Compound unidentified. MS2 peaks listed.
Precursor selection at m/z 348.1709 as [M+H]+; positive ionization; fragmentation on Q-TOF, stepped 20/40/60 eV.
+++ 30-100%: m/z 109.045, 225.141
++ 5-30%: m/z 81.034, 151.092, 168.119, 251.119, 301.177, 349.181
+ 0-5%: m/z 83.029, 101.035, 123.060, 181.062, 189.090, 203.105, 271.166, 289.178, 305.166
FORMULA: C18H22FN3O3
NAME: N-[2-(2-fluorophenyl)-2-methylpropyl]-2-({[(furan-2-yl)methyl]carbamoyl}amino)acetamide
SMILES: CC(C)(CNC(=O)CNC(=O)NCc1ccco1)c1ccccc1F
